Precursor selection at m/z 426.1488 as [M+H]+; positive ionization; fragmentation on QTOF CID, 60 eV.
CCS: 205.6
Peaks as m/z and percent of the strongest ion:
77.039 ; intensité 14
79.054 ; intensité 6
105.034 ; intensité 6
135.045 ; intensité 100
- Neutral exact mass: 425.1409
- Which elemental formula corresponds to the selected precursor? C22H24N3O4S+
- Which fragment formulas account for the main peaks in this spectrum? 135.045 C8H7O2+, 105.034 C7H5O+, 77.039 C6H5+
- What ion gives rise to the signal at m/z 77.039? C6H5+
- Which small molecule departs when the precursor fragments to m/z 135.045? C14H17N3O2S
- Diagnostic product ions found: 135.045 = methylenedioxybenzyl or methoxybenzoyl; 77.039 = phenyl
- What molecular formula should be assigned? C22H23N3O4S
- RDBE: 13
- Substructures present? amide, benzene ring, thiophene, pyrimidine
- Which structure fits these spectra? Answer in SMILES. O=C(Cn1cnc2sccc2c1=O)N(Cc1ccc2c(c1)OCO2)C1CCCCC1
